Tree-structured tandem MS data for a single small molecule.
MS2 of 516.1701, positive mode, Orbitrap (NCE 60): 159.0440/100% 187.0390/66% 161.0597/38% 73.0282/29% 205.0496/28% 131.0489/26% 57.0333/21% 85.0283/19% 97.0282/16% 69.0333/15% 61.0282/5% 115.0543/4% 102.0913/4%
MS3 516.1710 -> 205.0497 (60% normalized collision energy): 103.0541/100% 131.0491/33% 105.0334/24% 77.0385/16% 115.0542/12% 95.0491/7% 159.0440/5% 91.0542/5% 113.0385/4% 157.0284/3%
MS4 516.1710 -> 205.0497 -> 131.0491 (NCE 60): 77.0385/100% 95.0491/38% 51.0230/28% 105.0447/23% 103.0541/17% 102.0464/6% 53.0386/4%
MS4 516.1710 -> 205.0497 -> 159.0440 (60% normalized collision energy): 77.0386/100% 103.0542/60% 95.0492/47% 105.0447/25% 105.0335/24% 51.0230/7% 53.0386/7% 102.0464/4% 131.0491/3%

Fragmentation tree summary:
C22H30NO13+ -(C11H21NO9)-> C11H9O4+ -(C2H2O3)-> C9H7O+
C22H30NO13+ -(C11H21NO9)-> C11H9O4+ -(CH2O2)-> C10H7O2+
1. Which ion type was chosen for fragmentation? [M+NH4]+
2. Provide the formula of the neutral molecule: C22H26O13
3. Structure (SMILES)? O=C(O)c1cc(OC2OC(COC3OCC(O)C(O)C3O)C(O)C(O)C2O)c2ccccc2c1O
